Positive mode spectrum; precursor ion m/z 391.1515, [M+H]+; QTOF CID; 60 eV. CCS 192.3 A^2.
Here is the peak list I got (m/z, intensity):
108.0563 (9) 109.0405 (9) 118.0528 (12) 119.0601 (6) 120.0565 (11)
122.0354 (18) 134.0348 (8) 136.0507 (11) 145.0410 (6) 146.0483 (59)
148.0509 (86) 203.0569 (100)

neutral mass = 390.1440
precursor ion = C20H19N6O3+
fragments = 203.0569 C9H7N4O2+; 148.0509 C7H6N3O+; 136.0507 C6H6N3O+; 134.0348 C6H4N3O+; 122.0354 C5H4N3O+; 120.0565 C6H6N3+; 109.0405 C5H5N2O+; 108.0563 C5H6N3+
formula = C20H18N6O3
rdbe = 15
groups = amide; nitrile; benzene ring; morpholine; pyrazole
smiles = Cc1c(C(=O)N2CCOC(c3cccc(C#N)c3)C2)cnn1-c1ccc(=O)[nH]n1
